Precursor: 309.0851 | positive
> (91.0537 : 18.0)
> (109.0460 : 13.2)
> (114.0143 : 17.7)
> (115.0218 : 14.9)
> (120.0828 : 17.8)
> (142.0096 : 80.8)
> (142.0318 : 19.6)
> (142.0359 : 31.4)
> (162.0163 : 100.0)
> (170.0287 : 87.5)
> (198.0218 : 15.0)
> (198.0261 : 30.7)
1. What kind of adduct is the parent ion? [M+H-CH3OH]+
2. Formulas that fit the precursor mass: C8H18Cl2N10O (-0.5 ppm), C16H15F3N2O3 (+1.7 ppm), C15H26Cl2O2S (+2.9 ppm); 87 CHNOPSFCl formulas within 10 ppm
3. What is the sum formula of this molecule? C16H15F3N2O3
4. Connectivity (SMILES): COCc1ccc(CNC(=O)c2ccc(C(F)(F)F)c(=O)[nH]2)cc1
5. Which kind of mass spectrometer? Bruker timsTOF Pro 2
6. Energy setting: 40 eV
7. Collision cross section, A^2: 162.2
